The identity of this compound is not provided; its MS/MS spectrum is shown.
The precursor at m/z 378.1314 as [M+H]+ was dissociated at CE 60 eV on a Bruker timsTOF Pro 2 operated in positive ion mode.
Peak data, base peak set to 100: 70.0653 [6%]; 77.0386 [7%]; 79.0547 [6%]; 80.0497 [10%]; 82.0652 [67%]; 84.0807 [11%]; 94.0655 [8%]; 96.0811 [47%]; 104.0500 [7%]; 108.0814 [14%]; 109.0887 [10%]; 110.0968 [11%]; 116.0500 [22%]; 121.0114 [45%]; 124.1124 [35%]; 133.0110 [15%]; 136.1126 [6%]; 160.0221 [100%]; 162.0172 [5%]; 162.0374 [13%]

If [M+H]+ is correct, the neutral compound is 378.1314 - 1.0073 = 377.1241 Da.
107 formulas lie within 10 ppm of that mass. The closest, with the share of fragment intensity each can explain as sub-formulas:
C26H19NS +0.8 ppm, 99%
C13H18F3N7OS -1.2 ppm, 100%
C18H20F5NS +1.2 ppm, 99%
C16H17F2N7S +1.9 ppm, 99%
C18H23N3O2S2 +2.5 ppm, 100%
The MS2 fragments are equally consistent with C18H23N3O2S2 and with C13H18F3N7OS; C18H23N3O2S2 is the formula (+2.5 ppm, RDBE 9).
Here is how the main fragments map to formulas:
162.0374 C9H8NS+, loss of C9H16N2O2S
160.0221 C9H6NS+, loss of C9H18N2O2S
124.1124 C8H14N+, loss of C10H10N2O2S2
108.0814 C7H10N+, loss of C11H14N2O2S2
96.0811 C6H10N+, loss of C12H14N2O2S2
84.0807 C5H10N+, loss of C13H14N2O2S2; tetrahydropyridinium (piperidine type)
82.0652 C5H8N+, loss of C13H16N2O2S2
Matched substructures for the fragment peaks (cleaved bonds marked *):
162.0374 *c1csc(-c2ccccc2)n1
160.0221 *c1csc(-c2ccccc2)n1
Final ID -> O=S(=O)(c1csc(-c2ccccc2)n1)N1CCC(C2CCNC2)CC1 | C18H23N3O2S2
